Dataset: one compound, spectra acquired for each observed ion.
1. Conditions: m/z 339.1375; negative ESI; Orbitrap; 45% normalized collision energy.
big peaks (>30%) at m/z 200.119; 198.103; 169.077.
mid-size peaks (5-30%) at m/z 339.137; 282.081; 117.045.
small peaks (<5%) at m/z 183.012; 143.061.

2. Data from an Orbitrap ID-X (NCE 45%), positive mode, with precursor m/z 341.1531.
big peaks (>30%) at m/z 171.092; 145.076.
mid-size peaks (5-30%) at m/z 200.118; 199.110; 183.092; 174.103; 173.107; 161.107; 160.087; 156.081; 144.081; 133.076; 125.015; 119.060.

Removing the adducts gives 340.1448 from 339.1375 as [M-H]-; 340.1458 from 341.1531 as [M+H]+.
1. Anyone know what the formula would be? C19H21ClN4
2. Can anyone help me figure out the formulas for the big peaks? from the [M+H]+ precursor, 183.092 C12H11N2+; 173.107 C11H13N2+; 171.092 C11H11N2+; 145.076 C9H9N2+; 125.015 C7H6Cl+
3. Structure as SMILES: Clc1cccc(CN=C2Nc3ccccc3NC23CCNCC3)c1
4. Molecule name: Liproxstatin-1
